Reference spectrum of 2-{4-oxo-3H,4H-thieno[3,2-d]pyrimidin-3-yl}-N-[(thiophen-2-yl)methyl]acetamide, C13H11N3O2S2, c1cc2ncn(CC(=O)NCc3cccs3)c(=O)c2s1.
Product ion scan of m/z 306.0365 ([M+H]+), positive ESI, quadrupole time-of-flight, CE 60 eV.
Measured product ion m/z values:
85.011, 2 C4H5S+
97.011, 100 C5H5S+
98.009, 9
110.006, 4 C5H4NS+
126.001, 19
135.002, 8 C6H3N2S+
135.985, 11 C6H2NOS+
137.017, 3 C6H5N2S+
153.012, 43 C6H5N2OS+
CCS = 170.3
